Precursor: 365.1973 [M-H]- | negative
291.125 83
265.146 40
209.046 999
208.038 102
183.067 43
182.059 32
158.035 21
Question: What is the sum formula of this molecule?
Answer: C21H26N4O2
Question: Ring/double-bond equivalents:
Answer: 11
Question: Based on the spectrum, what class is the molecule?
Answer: Diazanaphthalenes / Benzodiazines
Question: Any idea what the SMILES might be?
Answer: C(=O)(OC(C)CC)c1c(N)n(C2CCCCC2)c2nc3ccccc3nc12
Question: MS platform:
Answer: Orbitrap ID-X
Question: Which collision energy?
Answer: NCE 60
